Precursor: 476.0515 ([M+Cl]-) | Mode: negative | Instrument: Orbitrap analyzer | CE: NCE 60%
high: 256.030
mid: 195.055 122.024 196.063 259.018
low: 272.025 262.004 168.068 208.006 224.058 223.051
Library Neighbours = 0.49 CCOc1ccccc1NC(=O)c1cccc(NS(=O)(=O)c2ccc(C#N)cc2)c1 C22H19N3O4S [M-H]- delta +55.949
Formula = C21H19N3O4S2
Smiles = Cc1ccc(C)c(NS(=O)(=O)c2ccc(NC3=NS(=O)(=O)c4ccccc43)cc2)c1
